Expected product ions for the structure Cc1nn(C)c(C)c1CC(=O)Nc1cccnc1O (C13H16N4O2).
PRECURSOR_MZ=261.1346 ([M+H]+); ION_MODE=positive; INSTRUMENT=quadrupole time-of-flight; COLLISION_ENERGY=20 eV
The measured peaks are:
111.056	21
123.092	100
151.087	42
261.135	10
Collision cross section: 164.5
